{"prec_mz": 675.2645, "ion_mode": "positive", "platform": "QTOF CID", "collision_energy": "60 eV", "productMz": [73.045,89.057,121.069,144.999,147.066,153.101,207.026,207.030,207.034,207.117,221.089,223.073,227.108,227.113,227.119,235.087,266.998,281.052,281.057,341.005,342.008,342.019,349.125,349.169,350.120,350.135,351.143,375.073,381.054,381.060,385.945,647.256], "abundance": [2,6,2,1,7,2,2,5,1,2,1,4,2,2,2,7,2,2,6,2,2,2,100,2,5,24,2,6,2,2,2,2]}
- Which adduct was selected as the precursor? [2M+Na]+
- Based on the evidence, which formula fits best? C17H18N4O3
- Resolved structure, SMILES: O=C(Nc1ccccc1)C1CCCN(C(=O)c2ccc(=O)[nH]n2)C1
